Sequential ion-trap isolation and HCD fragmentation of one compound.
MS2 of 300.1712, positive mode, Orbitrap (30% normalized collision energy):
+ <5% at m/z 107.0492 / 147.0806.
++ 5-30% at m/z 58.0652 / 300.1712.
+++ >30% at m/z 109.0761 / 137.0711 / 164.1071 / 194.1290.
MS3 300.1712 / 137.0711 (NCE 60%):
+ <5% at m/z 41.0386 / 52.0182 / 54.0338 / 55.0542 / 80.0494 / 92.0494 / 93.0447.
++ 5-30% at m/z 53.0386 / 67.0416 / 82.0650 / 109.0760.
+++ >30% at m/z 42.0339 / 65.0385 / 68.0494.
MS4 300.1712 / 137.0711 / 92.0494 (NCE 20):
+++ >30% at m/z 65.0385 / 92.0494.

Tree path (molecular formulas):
C17H22N3O2+, minus C10H13NO gives C7H9N2O+, minus CH3NO gives C6H6N+
{"adduct": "[M+H]+", "formula": "C17H21N3O2", "smiles": "Cc1n[nH]c(C)c1CC(=O)N1Cc2ccccc2OC(C)C1"}
